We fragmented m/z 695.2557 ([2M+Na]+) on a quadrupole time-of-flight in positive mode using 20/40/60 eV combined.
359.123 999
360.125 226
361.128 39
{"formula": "C17H16N6O2"}
